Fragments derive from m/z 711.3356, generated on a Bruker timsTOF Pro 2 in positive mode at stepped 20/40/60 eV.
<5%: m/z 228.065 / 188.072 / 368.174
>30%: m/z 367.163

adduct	[2M+Na]+
formula	C19H24N2O4
smiles	O=C(O)CCC1CCCCN1C(=O)c1ccc(N2CCCC2=O)cc1
